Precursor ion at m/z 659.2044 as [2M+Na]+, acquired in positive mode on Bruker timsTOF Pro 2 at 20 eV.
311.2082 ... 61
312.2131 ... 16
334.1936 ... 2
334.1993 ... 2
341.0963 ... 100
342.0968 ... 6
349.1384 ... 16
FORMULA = C13H22N2O3S2
FRAGMENTS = 341.0963 C13H22N2NaO3S2+
